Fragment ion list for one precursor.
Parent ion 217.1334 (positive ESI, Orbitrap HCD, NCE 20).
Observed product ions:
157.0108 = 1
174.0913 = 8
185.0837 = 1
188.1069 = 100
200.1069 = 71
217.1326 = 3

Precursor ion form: [M+H]+
Elemental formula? C13H16N2O
Which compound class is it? Alkaloids and derivatives > Harmala alkaloids
Structure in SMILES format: COc1ccc2c3c([nH]c2c1)C(C)NCC3
Name: Tetrahydroharmine
Which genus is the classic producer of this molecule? Banisteriopsis
